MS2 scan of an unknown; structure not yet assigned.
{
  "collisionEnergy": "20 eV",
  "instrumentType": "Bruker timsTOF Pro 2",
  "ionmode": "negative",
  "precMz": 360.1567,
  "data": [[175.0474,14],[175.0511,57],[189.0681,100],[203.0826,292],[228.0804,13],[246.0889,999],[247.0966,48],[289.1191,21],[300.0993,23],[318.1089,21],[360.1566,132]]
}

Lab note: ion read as [M-H]-, so M = 360.1567 + 1.0073 = 361.1640 Da.
10 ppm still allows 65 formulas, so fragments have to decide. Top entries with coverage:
C18H23N3O5 +0.6 ppm, 99%
C16H25F2N3O2S +1.2 ppm, 100%
C11H20FN9O4 +4.8 ppm, 100%
C9H22F3N9OS +5.4 ppm, 100%
Parsimony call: C18H23N3O5 (+0.6 ppm, RDBE 9) beats C11H20FN9O4, which covers the fragments equally but needs more heteroatom kinds.
Which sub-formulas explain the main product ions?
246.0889 C12H12N3O3-, loss of C6H10O2
203.0826 C11H11N2O2-, loss of C7H11NO3
189.0681 C10H9N2O2-, loss of C8H13NO3
175.0511 C9H7N2O2-, loss of C9H15NO3
The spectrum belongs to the C18H23N3O5 compound CCn1c(=O)c2ccccc2n(CC(=O)NCCC(=O)OC(C)C)c1=O.
